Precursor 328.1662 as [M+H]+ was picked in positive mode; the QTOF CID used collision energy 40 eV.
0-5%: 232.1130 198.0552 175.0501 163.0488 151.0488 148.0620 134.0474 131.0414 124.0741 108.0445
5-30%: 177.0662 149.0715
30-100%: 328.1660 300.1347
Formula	C18H21N3O3
Smiles	COc1ccn2c(C(=O)N3CC4(CCC4)C4COCC43)cnc2c1
